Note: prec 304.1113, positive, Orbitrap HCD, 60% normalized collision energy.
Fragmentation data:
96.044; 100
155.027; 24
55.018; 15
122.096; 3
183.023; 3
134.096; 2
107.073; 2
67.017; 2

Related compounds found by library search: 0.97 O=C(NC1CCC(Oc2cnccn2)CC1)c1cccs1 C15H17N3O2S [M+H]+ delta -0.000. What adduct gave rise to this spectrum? [M+H]+. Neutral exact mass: 303.1041. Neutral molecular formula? C15H17N3O2S. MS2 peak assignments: 155.027 C6H7N2OS+; 122.096 C8H12N+. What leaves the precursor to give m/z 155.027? C9H11NO. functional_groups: amide, thioether, benzene ring, pyrimidine. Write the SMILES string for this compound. c1(C)ccc(C)cc1NC(=O)CSc1nc(=O)cc(C)[nH]1.
